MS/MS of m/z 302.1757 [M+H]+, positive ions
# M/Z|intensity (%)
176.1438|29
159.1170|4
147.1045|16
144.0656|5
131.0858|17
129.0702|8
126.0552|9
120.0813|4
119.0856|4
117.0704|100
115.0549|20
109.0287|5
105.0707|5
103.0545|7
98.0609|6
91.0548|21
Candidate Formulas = C13H26F3NOS (-1.0 ppm), C18H23NO3 (+2.1 ppm), C13H24ClN5O (+4.9 ppm), C16H20FN5 (-6.1 ppm), C13H21F2N5O (-9.9 ppm); 17 CHNOPSFCl formulas within 10 ppm
Formula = C18H23NO3
Fragments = 176.1438 C12H18N+; 147.1045 C10H13N+; 131.0858 C10H11+; 129.0702 C10H9+; 126.0552 C6H8NO2+; 117.0704 C9H9+; 103.0545 C8H7+; 98.0609 C5H8NO+
Smiles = O=C1CC(CC(=O)NC2(C(C)(C)c3ccccc3)CC2)CO1
Instrument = Bruker timsTOF Pro 2
Collision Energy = 40 eV
Ccs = 169.6
